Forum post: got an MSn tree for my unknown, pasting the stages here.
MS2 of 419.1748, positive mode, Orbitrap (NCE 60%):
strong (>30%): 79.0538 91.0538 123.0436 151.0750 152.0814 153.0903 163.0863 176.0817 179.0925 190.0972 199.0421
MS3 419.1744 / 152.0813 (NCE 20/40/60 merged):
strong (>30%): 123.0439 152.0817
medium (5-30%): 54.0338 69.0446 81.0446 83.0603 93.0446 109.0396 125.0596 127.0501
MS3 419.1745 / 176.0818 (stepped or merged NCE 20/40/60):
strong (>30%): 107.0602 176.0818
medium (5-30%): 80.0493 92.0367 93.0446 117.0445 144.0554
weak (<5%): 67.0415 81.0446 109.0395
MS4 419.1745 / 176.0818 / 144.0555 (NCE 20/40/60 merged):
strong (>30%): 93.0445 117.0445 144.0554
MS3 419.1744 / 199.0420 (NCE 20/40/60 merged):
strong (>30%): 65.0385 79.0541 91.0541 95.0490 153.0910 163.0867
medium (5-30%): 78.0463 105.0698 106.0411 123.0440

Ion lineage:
C20H27N4O4S+, minus C13H17NO3S gives C7H10N3O+
C20H27N4O4S+, minus C11H17NO3S gives C9H10N3O+, minus CH4O gives C8H6N3+
C20H27N4O4S+, minus C11H16N4O gives C9H11O3S+
ADDUCT	[M+H]+
FORMULA	C20H26N4O4S
SMILES	CCOc1ccc(S(=O)(=O)N2CC3CN(c4nccc(OC)n4)CC3C2)cc1C
NAME	2-[5-(4-ethoxy-3-methylbenzenesulfonyl)-octahydropyrrolo[3,4-c]pyrrol-2-yl]-4-methoxypyrimidine
